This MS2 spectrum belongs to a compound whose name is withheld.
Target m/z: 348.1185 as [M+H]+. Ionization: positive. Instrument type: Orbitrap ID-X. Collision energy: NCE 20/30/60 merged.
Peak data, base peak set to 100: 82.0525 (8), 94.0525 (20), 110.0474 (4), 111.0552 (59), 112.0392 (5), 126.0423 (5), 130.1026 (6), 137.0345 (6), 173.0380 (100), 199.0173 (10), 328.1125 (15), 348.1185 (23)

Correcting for [M+H]+, the parent compound comes out at 348.1185 - 1.0073 = 347.1112 Da.
Against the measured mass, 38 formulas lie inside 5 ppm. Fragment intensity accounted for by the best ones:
C14H19F2N3O3S -0.9 ppm, 100%
C12H13F4N7O -1.6 ppm, 93%
C15H12F3N7 +1.7 ppm, 56%
C17H18FN3O2S +2.4 ppm, 94%
C11H20F3N3O4S -4.1 ppm, 87%
Highest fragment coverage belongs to C14H19F2N3O3S, which deviates by -0.9 ppm and has RDBE 6.
What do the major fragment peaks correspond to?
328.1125 C14H19FN3O3S+, loss of hydrogen fluoride (FH)
199.0173 C7H7N2O3S+, loss of C7H13F2N
173.0380 C6H9N2O2S+, loss of C8H11F2NO
130.1026 C7H13FN+, loss of C7H7FN2O3S
111.0552 C5H7N2O+, loss of C9H13F2NO2S
110.0474 C5H6N2O+, loss of C9H14F2NO2S
94.0525 C5H6N2+, loss of C9H14F2NO3S
82.0525 C4H6N2+, loss of C10H14F2NO3S
Likely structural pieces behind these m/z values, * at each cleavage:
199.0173 *C(=O)Nc1cc(S(C)(=O)=O)ccn1
173.0380 *Nc1cc(S(C)(=O)=O)ccn1
94.0525 *Nc1cc(*)ccn1
These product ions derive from CS(=O)(=O)c1ccnc(NC(=O)NCCC2CCC(F)(F)C2)c1, molecular formula C14H19F2N3O3S.
